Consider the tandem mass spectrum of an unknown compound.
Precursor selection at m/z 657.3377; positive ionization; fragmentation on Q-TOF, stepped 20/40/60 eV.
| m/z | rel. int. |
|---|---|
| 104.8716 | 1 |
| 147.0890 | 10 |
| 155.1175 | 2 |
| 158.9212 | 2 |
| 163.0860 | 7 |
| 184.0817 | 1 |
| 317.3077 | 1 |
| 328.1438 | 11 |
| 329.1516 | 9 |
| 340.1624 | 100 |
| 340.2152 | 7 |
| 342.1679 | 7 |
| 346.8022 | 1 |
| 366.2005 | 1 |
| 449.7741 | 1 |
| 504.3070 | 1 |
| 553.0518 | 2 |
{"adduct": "[2M+Na]+", "formula": "C17H23N3O3", "smiles": "CCOc1ccccc1CNC(=O)NCc1cc(C(C)C)no1", "name": "1-[(2-ethoxyphenyl)methyl]-3-{[3-(propan-2-yl)-1,2-oxazol-5-yl]methyl}urea"}
